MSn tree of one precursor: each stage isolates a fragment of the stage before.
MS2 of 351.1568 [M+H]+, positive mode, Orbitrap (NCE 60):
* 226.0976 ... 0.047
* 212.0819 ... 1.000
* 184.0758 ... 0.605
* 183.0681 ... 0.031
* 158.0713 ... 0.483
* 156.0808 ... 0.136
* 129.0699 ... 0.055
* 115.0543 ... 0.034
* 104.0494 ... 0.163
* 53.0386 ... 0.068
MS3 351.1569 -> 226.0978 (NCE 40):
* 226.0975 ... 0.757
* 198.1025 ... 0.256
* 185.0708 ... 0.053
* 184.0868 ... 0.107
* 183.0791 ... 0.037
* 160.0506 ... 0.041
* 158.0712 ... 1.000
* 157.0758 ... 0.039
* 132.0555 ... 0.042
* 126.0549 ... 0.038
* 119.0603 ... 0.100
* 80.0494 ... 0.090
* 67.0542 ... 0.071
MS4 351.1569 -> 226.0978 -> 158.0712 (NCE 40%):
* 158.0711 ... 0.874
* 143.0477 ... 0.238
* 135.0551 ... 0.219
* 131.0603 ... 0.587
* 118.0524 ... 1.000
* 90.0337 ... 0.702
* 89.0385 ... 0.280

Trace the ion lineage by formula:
C18H19N6O2+ -(C5H7N3O)-> C13H12N3O+ -(C4H4O)-> C9H8N3+
Formula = C18H18N6O2
Smiles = Cc1nc2c3ccccc3[nH]n2c(=O)c1CCC(=O)Nc1cnn(C)c1
Name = EiM08-38283
